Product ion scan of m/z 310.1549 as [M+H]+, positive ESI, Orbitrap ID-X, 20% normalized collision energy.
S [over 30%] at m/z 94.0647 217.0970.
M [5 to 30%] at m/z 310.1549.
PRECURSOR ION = C18H20N3O2+
FRAGMENTS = 217.0970 C12H13N2O2+; 94.0647 C6H8N+
FORMULA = C18H19N3O2
RDBE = 11
SMILES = Cc1ccc(NC(=O)Nc2ccccc2)cc1N1CCCC1=O
